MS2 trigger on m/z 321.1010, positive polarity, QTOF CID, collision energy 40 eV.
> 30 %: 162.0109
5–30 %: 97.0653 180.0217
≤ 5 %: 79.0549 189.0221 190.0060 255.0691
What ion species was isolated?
[M+H]+
From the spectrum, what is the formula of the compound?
C16H17ClN2O3
RDBE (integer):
9
What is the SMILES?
O=C(NCC1(O)CCOCC1)c1ccc2ccc(Cl)cc2n1
